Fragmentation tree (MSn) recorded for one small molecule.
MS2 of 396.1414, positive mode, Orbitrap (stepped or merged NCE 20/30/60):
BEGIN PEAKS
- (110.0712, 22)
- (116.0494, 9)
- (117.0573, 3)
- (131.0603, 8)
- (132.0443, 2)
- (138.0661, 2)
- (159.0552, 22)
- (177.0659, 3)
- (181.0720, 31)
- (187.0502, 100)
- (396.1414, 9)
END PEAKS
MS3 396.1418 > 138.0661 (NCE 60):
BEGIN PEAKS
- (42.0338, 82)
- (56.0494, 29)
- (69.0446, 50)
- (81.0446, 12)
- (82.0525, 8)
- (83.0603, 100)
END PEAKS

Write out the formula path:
C18H18N7O4+ -(C12H10N4O3)-> C6H8N3O+
Q: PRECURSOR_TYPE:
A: [M+H]+
Q: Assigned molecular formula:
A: C18H17N7O4
Q: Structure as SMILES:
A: Cn1ccnc1C1(CNC(=O)c2ccc(-n3cc[nH]c3=O)cc2)NC(=O)NC1=O
